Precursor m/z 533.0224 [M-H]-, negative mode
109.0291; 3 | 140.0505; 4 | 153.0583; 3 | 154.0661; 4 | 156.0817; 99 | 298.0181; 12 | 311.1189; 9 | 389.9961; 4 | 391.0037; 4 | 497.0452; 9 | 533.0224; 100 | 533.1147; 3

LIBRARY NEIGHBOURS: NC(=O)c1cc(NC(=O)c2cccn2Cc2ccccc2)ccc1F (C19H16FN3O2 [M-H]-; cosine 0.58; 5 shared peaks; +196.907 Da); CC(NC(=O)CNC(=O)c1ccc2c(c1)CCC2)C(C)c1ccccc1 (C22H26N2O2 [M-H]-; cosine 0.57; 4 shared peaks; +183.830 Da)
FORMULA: C25H18Cl3FN2O4
SMILES: Cc1cn(C(=O)c2c(-c3c(Cl)cc(Cl)cc3Cl)noc2C(C)(C)F)c2cccc(C=CC(=O)O)c12
NAME: Safusidenib
INSTRUMENT: Orbitrap ID-X, MSn scans merged into one pseudo-MS2
COLLISION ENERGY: NCE 20/30/40/60 merged
